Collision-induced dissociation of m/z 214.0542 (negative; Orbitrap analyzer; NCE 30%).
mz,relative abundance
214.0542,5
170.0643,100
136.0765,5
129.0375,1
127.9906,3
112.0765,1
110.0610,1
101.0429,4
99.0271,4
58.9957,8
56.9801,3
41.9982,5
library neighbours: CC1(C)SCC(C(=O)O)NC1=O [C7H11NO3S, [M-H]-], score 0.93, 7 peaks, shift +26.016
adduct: [M-H]-
candidate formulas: C9H13NO3S (-0.6 ppm), C7H7F2N5O (-1.8 ppm), C6H11F2NO5 (+4.4 ppm); 5 CHNOPSFCl formulas within 5 ppm
formula: C9H13NO3S
precursor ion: C9H12NO3S-
diagnostic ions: 41.9982 = cyanate
smiles: O=C(O)C1CSC2(CCCC2)C(=O)N1
name: (8S)-10-OXO-6-THIA-9-AZASPIRO[4.5]DECANE-8-CARBOXYLIC ACID
